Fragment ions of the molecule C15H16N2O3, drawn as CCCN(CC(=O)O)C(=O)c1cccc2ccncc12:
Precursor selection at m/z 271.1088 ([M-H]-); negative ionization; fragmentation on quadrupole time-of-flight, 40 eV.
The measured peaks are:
182.0476:21[C11H6N2O-] 128.0513:100[C9H6N-] 115.0543:10
CCS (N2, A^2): 167.1
